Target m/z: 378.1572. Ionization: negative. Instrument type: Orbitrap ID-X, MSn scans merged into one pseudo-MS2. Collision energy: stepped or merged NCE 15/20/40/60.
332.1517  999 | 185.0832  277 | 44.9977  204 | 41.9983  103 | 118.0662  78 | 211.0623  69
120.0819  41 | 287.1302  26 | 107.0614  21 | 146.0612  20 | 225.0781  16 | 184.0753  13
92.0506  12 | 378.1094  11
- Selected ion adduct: [M+HCOO]-
- Monoisotopic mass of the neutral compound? 333.1590
- Best-fit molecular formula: C19H19N5O
- Top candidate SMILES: N(c1ccc(NC(=O)CCc2cncc(C)c2)cc1)c1ncccn1
